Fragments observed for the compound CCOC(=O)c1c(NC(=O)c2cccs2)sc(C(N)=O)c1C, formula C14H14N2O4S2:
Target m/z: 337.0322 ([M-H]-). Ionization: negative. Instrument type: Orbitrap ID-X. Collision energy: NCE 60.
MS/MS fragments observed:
# minor (0-5%)
56.9797 110.0064 152.9876 153.0116 188.0160 219.9879 247.9834 262.9939
# intermediate (5-30%)
70.9954 138.0011 150.0551 181.0065
# dominant (30-100%)
41.9979 82.9953
